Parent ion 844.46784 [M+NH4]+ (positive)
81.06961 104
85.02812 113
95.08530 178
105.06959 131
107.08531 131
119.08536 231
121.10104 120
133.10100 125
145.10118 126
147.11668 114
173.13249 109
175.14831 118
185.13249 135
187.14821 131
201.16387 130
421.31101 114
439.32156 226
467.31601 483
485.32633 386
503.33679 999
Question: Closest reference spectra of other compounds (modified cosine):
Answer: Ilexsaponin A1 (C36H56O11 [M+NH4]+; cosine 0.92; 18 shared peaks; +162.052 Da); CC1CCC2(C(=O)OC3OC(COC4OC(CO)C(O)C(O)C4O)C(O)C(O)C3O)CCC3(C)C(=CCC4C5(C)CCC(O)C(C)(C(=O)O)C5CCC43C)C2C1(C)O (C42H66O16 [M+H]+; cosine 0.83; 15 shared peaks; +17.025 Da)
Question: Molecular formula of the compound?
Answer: C42H66O16
Question: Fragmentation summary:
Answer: 503.33679 C30H47O6+, 485.32633 C30H45O5+, 467.31601 C30H43O4+, 439.32156 C29H43O3+, 119.08536 C9H11+
Question: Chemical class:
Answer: Triterpenoids
Question: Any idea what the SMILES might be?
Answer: CC1(C)CCC2(C(=O)OC3OC(COC4OC(CO)C(O)C(O)C4O)C(O)C(O)C3O)CCC3(C)C(=CCC4C5(C)CCC(O)C(C)(C(=O)O)C5CCC43C)C2C1O
Question: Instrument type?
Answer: Orbitrap ID-X
Question: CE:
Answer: merged NCE 15/20/60
